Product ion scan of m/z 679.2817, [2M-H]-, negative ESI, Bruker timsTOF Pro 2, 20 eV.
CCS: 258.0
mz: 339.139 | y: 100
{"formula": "C16H24N2O4S", "rdbe": "6", "smiles": "Cc1ccc(C2CN(S(=O)(=O)N(C)C(C)C)CC2C(=O)O)cc1", "name": "rac-(3R,4S)-1-[methyl(propan-2-yl)sulfamoyl]-4-(4-methylphenyl)pyrrolidine-3-carboxylic acid"}
